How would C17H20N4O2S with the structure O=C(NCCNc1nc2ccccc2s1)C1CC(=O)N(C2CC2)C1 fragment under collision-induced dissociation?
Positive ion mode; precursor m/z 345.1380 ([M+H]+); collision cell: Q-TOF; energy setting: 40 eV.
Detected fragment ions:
msms = [(70.066, 355, "C4H8N+"), (98.061, 135, "C5H8NO+"), (110.061, 74, "C6H8NO+"), (126.056, 724, "C6H8NO2+"), (136.022, 50, "C7H6NS+"), (138.056, 175, "C7H8NO2+"), (150.038, 72), (151.034, 626, "C7H7N2S+"), (177.049, 1000, "C9H9N2S+"), (179.045, 68), (230.075, 195, "C12H12N3S+"), (242.075, 56, "C13H12N3S+"), (258.070, 206, "C13H12N3OS+"), (270.070, 74, "C14H12N3OS+"), (276.081, 139, "C13H14N3O2S+"), (288.081, 91, "C14H14N3O2S+")]
Ion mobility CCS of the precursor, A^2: 175.0
